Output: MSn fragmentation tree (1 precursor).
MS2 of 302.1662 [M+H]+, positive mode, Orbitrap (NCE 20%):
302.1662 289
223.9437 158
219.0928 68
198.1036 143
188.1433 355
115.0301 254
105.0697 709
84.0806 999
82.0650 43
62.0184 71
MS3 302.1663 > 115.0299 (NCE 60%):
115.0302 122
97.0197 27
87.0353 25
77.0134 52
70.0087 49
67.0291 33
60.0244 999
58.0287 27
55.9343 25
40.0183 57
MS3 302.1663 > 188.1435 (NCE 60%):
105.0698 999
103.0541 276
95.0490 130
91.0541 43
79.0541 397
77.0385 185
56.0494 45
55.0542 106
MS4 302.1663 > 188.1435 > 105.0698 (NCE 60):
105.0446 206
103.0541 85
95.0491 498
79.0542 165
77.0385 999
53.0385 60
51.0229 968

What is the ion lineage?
C17H21FN3O+ -(C13H17N)-> C4H4FN2O+
C17H21FN3O+ -(C4H3FN2O)-> C13H18N+ -(C5H9N)-> C8H9+
FORMULA: C17H20FN3O
SMILES: CC(c1ccccc1)N1CCC(Oc2ncc(F)cn2)CC1
